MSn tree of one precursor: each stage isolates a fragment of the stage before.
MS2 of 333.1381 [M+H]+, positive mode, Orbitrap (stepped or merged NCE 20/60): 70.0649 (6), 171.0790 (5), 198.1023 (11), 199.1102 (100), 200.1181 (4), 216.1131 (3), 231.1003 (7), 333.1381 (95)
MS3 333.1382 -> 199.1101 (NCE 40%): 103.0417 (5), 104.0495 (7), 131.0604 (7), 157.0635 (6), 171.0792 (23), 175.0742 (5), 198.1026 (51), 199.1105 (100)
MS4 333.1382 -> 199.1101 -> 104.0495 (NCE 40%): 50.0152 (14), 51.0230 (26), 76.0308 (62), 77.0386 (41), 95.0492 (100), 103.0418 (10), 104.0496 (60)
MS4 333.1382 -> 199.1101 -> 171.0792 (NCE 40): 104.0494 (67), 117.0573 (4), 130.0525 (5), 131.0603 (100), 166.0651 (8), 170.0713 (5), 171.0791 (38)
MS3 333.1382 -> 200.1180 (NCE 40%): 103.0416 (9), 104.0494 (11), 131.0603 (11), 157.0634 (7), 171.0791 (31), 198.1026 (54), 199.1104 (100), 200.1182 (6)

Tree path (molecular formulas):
C16H21N4O2S+ -(C4H8NO2S)-> C12H13N3+ -(C2H4)-> C10H9N3+
C16H21N4O2S+ -(C4H7NO2S)-> C12H14N3+
FORMULA	C16H20N4O2S
SMILES	O=S(=O)(c1cccc(-c2nnc3n2CCCC3)c1)N1CCCC1
